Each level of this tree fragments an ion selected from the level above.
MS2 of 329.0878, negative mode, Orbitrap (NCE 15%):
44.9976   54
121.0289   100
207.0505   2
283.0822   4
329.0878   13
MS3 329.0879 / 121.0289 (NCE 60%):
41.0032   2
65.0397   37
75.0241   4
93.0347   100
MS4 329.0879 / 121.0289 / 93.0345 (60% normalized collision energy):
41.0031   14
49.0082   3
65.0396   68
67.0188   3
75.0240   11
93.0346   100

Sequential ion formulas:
C14H17O9-, minus C7H12O7 gives C7H5O2-, minus CO gives C6H5O-
{"adduct": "[M+HCOO]-", "formula": "C13H16O7", "class": "Organic oxygen compounds > Organooxygen compounds", "np_class": "Shikimates and Phenylpropanoids / Phenolic acids (C6-C1)", "smiles": "O=Cc1ccccc1OC1OC(CO)C(O)C(O)C1O", "name": "Helicin"}
